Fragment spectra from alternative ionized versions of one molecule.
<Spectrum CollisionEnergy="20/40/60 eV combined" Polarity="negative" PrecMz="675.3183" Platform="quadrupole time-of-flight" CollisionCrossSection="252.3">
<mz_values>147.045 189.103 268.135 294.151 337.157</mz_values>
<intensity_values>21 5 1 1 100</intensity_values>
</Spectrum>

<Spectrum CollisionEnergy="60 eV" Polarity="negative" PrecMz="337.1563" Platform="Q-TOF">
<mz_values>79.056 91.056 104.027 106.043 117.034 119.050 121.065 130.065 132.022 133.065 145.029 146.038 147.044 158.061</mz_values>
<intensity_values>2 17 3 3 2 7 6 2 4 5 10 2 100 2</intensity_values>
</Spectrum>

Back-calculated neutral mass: 338.1628 from 675.3183 as [2M-H]-, 338.1636 from 337.1563 as [M-H]-.
Formula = C20H22N2O3
Fragments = from the [2M-H]- precursor, 337.157 C20H21N2O3-, 189.103 C11H13N2O-, 147.045 C9H7O2-
Smiles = Cc1cccc(C2C(=O)NCCN2C(=O)Cc2ccc(C)c(O)c2)c1
Name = 4-[2-(3-hydroxy-4-methylphenyl)acetyl]-3-(3-methylphenyl)piperazin-2-one
